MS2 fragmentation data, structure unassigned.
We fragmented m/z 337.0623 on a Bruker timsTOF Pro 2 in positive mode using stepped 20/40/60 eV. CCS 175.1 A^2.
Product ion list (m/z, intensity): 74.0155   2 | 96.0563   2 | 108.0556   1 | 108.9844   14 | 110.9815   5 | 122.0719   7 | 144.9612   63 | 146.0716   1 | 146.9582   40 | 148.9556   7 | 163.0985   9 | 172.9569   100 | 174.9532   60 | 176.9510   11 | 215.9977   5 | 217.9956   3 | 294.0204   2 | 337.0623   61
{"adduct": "[M+H]+", "formula": "C15H14Cl2N4O", "smiles": "O=C(c1cc(Cl)cc(Cl)c1)N1CCN(c2ncccn2)CC1"}
